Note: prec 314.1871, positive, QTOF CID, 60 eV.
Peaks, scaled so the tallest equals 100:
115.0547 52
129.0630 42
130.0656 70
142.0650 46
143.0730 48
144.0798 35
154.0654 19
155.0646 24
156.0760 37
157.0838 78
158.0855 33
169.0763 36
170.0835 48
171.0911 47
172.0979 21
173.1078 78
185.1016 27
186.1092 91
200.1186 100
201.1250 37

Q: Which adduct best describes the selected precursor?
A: [M+H]+
Q: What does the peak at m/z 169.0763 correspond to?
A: C11H9N2+
Q: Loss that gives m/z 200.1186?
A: C6H10O2
Q: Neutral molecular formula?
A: C18H23N3O2
Q: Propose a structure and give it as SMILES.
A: CN(C)c1cc(CNC(=O)C2CCCOC2)c2ccccc2n1
